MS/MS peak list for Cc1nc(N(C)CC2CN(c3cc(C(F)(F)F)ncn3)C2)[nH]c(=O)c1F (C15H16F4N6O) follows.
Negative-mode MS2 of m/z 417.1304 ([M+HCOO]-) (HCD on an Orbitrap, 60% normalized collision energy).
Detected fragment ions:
<196.0876, 50>
<176.0427, 3>
<166.0408, 8>
<162.0271, 100>
<156.0566, 83> = C9H6N3-
<154.0410, 4>
<129.0259, 4>
<127.0303, 6> = C8H3N2-
<99.0355, 3>
<65.0138, 8>
<55.0295, 6>
<41.9979, 5> = CNO-
